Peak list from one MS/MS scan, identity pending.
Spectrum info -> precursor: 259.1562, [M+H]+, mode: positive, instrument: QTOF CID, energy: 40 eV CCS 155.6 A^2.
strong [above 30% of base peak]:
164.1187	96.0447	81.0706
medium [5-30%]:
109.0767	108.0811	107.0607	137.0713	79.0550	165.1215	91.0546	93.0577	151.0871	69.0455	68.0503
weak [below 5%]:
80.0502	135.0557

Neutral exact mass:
258.1481
Parent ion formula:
C14H19N4O+
Formula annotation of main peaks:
164.1187 C9H14N3+, 96.0447 C5H6NO+, 81.0706 C6H9+
m/z 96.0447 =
C5H6NO+
Neutral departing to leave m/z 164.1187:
C5H5NO
What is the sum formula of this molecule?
C14H18N4O
What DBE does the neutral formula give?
8
Substructures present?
nitrile, urea, pyridine, piperidine
Structure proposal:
CN(C(=O)N1CCC(CC#N)CC1)c1cccnc1
